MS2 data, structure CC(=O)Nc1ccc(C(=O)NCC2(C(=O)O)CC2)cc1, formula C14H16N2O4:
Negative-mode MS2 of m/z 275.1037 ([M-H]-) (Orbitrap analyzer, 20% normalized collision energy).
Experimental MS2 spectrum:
strong (>30%): 275.1039 [C14H15N2O4-]
medium (5-30%): 177.0667 [C9H9N2O2-] 134.0609 [C8H8NO-]
weak (<5%): 231.1139 [C13H15N2O2-]
